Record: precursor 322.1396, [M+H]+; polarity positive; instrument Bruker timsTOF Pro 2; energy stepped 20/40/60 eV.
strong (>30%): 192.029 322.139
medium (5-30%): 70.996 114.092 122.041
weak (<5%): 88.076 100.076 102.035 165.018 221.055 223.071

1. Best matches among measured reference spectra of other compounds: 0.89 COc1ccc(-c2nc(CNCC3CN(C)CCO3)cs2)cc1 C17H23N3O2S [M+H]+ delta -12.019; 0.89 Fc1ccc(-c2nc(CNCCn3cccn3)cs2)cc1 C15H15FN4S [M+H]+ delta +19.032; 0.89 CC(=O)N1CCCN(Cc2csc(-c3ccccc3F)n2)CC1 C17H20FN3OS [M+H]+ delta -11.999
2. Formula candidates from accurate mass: C15H19N3O5 (-0.5 ppm), C10H20ClN7O3 (+2.2 ppm), C9H20N7O4P (+2.8 ppm), C16H20FN3OS (+3.8 ppm), C11H20F5N3S (+7.8 ppm); 41 CHNOPSFCl formulas within 10 ppm
3. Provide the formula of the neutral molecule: C16H20FN3OS
4. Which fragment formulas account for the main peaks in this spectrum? 192.029 C10H7FNS+; 114.092 C6H12NO+; 100.076 C5H10NO+
5. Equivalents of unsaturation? 8
6. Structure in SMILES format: CN1CCOC(CNCc2csc(-c3ccccc3F)n2)C1
